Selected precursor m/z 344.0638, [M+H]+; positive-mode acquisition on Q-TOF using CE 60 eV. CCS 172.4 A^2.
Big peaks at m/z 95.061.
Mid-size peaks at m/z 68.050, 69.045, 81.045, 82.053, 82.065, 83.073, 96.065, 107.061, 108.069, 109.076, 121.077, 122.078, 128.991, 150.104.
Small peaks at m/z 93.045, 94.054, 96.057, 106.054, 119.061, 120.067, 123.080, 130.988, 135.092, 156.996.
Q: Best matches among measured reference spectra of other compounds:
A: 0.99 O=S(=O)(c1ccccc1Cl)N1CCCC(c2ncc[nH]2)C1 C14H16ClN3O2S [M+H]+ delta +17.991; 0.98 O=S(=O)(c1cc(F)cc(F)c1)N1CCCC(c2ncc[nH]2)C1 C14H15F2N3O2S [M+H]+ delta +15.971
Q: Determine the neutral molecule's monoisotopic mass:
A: 343.0558
Q: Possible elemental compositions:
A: C11H16ClF2N3O3S (-1.1 ppm), C14H15ClFN3O2S (+2.2 ppm), C15H10FN5O2S (+7.6 ppm); 101 CHNOPSFCl formulas within 10 ppm
Q: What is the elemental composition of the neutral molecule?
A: C14H15ClFN3O2S
Q: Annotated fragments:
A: 109.076 C6H9N2+; 108.069 C6H8N2+; 107.061 C6H7N2+; 83.073 C5H9N+; 82.065 C5H8N+; 82.053 C4H6N2+; 69.045 C3H5N2+; 68.050 C4H6N+
Q: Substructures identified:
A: sulfonamide; benzene ring; piperidine; imidazole; aryl fluoride; aryl chloride
Q: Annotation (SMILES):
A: O=S(=O)(c1cc(Cl)ccc1F)N1CCCC(c2ncc[nH]2)C1
